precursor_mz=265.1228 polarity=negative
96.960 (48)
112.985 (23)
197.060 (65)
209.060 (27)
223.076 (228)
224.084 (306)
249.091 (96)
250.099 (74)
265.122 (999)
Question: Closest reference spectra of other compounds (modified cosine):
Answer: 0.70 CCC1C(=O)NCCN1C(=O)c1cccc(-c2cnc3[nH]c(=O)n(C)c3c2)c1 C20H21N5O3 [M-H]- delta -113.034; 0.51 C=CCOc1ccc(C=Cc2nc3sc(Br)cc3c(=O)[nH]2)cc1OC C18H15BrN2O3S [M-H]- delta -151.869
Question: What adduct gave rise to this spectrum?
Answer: [M-H]-
Question: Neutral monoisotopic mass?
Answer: 266.1307
Question: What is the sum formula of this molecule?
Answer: C18H18O2
Question: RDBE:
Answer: 10
Question: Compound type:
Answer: Benzene and substituted derivatives / Biphenyls and derivatives
Question: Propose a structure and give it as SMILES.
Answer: C=CCc1ccc(O)c(-c2ccc(O)c(CC=C)c2)c1
Question: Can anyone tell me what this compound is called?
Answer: Honokiol
Question: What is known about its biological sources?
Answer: Magnolia obovata, Magnolia officinalis, Magnolia virginiana
Question: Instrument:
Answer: Orbitrap ID-X
Question: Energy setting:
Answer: NCE 20/45/60 merged
